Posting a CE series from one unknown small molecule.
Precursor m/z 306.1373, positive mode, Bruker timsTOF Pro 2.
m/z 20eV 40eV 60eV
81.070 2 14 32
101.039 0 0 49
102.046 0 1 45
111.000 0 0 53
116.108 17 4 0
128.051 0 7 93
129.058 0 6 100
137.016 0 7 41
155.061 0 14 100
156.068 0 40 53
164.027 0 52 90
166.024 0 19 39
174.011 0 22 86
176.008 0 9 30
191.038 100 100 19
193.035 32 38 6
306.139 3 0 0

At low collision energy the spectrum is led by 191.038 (C10H8ClN2+); at high energy, 155.061 (C10H7N2+) takes over.
Adduct	[M+H]+
Fragments	191.038 C10H8ClN2+; 174.011 C10H5ClN+; 156.068 C10H8N2+; 155.061 C10H7N2+; 128.051 C9H6N+; 116.108 C6H14NO+; 111.000 C6H4Cl+; 81.070 C6H9+
Formula	C16H20ClN3O
Smiles	OC1CCC(NCc2c[nH]nc2-c2ccc(Cl)cc2)CC1
